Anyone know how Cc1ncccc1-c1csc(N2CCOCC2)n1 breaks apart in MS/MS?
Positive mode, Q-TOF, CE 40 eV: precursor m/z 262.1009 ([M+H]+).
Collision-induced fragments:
m/e;Height;ion
116.050;6;
117.058;48;
119.063;3;
131.061;7;
132.069;18;
142.053;3;
148.022;7;
149.030;6;
150.038;31;
175.033;14;C9H7N2S+
177.049;6;C9H9N2S+
190.051;9;
191.054;9;
204.060;23;C10H10N3S+
218.076;13;C11H12N3S+
262.101;100;C13H16N3OS+
